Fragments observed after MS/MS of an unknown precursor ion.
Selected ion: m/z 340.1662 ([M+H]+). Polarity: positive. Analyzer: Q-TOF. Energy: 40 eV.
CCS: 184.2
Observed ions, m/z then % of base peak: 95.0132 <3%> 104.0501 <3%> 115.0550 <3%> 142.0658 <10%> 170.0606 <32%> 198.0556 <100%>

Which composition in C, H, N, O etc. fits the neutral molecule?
C19H21N3O3
Inferred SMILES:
CC1CCC(C(N)=O)CN1C(=O)c1ccc(Oc2ccccc2)nc1
